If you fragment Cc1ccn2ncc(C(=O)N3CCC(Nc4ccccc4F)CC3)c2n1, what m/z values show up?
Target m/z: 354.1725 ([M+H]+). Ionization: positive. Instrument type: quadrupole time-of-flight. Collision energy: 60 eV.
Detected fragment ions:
moz <- c(160.0511, 132.0562, 105.0451, 78.0344)
RelativeIntensity <- c(1000, 205, 171, 37)
label <- c("C8H6N3O+", NA, "C6H5N2+", NA)
